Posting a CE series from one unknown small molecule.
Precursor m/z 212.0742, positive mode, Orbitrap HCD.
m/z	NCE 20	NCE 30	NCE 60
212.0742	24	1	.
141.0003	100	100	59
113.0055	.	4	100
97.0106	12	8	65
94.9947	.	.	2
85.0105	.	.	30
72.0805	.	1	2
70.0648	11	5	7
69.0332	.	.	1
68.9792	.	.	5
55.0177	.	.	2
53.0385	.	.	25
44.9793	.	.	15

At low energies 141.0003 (C6H5O2S+) dominates the spectrum; 113.0055 (C5H5OS+) does so at high energies.
{"adduct": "[M+H]+", "fragments": "141.0003 C6H5O2S+, 113.0055 C5H5OS+, 97.0106 C5H5S+, 85.0105 C4H5S+, 70.0648 C4H8N+, 53.0385 C4H5+", "formula": "C10H13NO2S", "smiles": "O=C(O)c1ccc(CN2CCCC2)s1"}
